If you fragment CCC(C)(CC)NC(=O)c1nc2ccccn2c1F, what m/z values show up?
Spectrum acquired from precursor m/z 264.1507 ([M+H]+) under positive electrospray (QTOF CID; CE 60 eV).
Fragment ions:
large | 135.0368, 108.0252
medium | 163.0326, 83.0295, 78.0345, 84.0242, 90.0349, 163.0275
small | 133.0388, 115.0302
